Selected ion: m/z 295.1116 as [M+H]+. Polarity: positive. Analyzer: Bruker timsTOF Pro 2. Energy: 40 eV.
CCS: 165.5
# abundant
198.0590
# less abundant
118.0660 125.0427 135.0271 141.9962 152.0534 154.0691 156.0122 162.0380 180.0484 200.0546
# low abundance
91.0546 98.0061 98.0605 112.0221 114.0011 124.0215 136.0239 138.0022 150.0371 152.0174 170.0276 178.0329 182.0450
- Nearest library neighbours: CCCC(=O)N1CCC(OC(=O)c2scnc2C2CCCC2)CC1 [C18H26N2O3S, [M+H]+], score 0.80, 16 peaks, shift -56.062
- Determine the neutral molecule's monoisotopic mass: 294.1038
- Which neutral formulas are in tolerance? C8H17F3N2O6 (+1.5 ppm), C14H18N2O3S (+1.7 ppm), C9H19ClN6OS (+4.6 ppm), C14H15FN2O4 (+9.3 ppm); 38 CHNOPSFCl formulas within 10 ppm
- Which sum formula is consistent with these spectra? C14H18N2O3S
- Which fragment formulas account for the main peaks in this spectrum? 198.0590 C9H12NO2S+; 180.0484 C9H10NOS+; 162.0380 C9H8NS+; 156.0122 C6H6NO2S+; 152.0534 C8H10NS+
- Proposed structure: O=C1CC(COC(=O)c2scnc2C2CCCC2)CN1
